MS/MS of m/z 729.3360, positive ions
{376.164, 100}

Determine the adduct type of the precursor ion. [2M+Na]+
Composition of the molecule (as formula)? C20H23N3O3
Can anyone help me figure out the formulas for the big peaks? 376.164 C20H23N3NaO3+
Instrument: Bruker timsTOF Pro 2
Energy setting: 20/40/60 eV combined
CCS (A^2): 265.3
